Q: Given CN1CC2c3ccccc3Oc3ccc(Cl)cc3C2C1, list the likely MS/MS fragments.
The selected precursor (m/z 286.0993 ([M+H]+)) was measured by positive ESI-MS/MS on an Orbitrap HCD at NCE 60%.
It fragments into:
mass/charge	int [%]	ion
229.041	13	C14H10ClO+
219.080	8	C16H11O+
215.026	18	C13H8ClO+
194.073	20	C11H13ClN+
166.078	36	C13H10+
165.070	23	C13H9+
144.081	6	C10H10N+
44.049	100	C2H6N+
